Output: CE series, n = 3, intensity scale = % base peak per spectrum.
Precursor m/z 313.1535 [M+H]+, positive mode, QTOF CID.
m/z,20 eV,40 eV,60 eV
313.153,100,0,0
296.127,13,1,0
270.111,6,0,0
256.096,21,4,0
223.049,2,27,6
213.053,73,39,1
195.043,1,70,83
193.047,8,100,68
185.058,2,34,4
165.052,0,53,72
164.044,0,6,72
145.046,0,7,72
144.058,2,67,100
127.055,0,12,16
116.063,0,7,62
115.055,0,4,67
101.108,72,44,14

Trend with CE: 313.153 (C16H20F3N2O+) dominant early, 144.058 (C10H8O+) dominant late.
Question: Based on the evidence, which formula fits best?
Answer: C16H19F3N2O
Question: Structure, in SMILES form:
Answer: C(F)(F)(F)c1cccc(C2CC2C(=O)N2CCNCC2C)c1
